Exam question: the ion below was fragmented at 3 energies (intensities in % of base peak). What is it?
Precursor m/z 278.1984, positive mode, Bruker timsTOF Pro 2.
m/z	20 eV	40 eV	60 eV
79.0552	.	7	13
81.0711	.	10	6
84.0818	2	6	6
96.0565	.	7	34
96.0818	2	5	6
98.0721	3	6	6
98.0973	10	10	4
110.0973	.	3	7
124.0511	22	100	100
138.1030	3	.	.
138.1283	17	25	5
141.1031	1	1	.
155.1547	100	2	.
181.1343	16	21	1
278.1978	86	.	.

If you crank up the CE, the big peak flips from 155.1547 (C9H19N2+) to 124.0511 (C5H6N3O+).
ADDUCT	[M+H]+
FORMULA	C14H23N5O
SMILES	Cn1ccc(NC(=O)NCC2CCCCN2C2CC2)n1
NAME	1-[(1-cyclopropylpiperidin-2-yl)methyl]-3-(1-methyl-1H-pyrazol-3-yl)urea
